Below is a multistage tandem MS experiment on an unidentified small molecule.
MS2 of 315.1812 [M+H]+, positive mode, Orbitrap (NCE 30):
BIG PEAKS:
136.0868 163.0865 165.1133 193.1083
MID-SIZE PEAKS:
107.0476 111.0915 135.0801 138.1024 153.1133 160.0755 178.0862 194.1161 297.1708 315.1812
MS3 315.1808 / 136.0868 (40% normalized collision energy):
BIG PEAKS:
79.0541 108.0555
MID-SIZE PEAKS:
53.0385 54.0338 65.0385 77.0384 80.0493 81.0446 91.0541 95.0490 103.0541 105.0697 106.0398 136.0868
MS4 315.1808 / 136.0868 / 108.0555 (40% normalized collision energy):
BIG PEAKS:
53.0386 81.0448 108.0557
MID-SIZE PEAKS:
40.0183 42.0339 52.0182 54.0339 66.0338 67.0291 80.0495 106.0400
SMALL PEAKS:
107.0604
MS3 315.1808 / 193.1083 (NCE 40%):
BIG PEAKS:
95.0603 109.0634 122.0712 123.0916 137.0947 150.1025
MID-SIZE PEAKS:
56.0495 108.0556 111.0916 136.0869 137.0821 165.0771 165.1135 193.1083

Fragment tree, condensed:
C17H23N4O2+, minus C10H13NO2 gives C7H10N3+, minus C2H4 gives C5H6N3+
C17H23N4O2+, minus C8H10O gives C9H13N4O+
Formula: C17H22N4O2
Smiles: CCn1cc(C=NNC(=O)COc2cccc(C)c2C)c(C)n1
